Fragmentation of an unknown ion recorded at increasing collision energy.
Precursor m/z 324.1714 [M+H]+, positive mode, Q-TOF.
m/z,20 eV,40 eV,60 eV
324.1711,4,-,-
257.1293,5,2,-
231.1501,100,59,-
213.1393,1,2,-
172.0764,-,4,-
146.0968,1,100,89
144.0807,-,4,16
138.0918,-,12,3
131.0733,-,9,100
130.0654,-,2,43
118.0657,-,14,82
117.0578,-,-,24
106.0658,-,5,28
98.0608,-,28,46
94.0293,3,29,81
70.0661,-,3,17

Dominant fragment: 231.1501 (C14H19N2O+) at low energy, 131.0733 (C9H9N+) at high energy.
- Base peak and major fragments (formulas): 231.1501 C14H19N2O+; 146.0968 C10H12N+; 144.0807 C10H10N+; 138.0918 C8H12NO+; 131.0733 C9H9N+; 130.0654 C9H8N+; 118.0657 C8H8N+; 117.0578 C8H7N+
- Composition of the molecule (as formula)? C19H21N3O2
- 2D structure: O=C1CCCN1CCC1CN(C(=O)c2ccc[nH]2)c2ccccc21
